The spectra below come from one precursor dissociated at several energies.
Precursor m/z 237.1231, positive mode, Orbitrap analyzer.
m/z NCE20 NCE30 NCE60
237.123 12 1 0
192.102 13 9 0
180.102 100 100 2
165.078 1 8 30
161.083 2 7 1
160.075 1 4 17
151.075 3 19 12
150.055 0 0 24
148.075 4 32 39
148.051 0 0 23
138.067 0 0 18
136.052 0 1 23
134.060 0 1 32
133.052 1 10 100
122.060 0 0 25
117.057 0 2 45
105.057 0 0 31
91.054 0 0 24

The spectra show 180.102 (C10H14NO2+) as the strongest signal at low energy, with 133.052 (C8H7NO+) taking its place at high energy.
Q: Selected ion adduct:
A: [M+H-H2O]+
Q: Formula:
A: C12H18N2O4
Q: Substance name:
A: midodrine
Q: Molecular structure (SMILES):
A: COc1ccc(OC)c(C(O)CNC(=O)CN)c1
